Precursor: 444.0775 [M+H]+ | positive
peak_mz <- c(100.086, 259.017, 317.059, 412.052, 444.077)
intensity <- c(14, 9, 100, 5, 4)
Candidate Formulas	C21H18ClN3O4S (-1.0 ppm), C21H15ClFN3O5 (+4.1 ppm), C25H9F4N3O (+4.6 ppm); 158 CHNOPSFCl formulas within 5 ppm
Formula	C21H18ClN3O4S
Fragments	412.052 C20H15ClN3O3S+; 317.059 C15H13N2O4S+; 259.017 C12H7N2O3S+
Smiles	COCCn1c(SCC(=O)Nc2ccccc2Cl)nc2c(oc3ccccc32)c1=O
Instrument	Orbitrap ID-X
Collision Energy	NCE 20
